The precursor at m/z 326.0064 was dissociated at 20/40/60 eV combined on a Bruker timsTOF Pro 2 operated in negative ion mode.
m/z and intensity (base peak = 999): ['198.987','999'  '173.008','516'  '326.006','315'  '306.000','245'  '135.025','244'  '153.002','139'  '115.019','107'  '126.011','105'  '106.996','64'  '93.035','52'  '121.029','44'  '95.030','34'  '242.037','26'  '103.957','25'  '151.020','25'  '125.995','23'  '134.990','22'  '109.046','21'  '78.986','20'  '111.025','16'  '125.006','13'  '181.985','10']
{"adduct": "[M-H]-", "neutral_losses": "FH (hydrogen fluoride) to 306.000", "formula": "C14H11ClFNO3S", "smiles": "O=C(CS(=O)(=O)c1ccccc1F)Nc1cccc(Cl)c1"}
